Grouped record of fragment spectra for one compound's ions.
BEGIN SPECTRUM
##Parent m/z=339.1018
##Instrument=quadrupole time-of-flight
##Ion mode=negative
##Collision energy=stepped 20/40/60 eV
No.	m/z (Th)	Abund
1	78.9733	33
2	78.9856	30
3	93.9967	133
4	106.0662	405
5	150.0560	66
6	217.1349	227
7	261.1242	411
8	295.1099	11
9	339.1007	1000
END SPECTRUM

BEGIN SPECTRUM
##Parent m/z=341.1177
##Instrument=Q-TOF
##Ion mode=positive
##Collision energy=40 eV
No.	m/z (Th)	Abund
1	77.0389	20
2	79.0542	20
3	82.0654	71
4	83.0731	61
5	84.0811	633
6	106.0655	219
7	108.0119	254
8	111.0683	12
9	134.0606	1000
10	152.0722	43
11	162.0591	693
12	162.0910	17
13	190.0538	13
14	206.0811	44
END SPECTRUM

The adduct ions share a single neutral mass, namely 340.1091 from 339.1018 as [M-H]-, 340.1104 from 341.1177 as [M+H]+.
- Candidate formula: C15H20N2O5S
- Assign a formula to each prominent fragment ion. from the [M+H]+ precursor, 162.0591 C6H12NO2S+; 134.0606 C8H8NO+; 108.0119 C2H6NO2S+; 106.0655 C7H8N+; 84.0811 C5H10N+
- 2D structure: Cc1cc(NC(=O)C2CCN(S(C)(=O)=O)CC2)ccc1C(=O)O
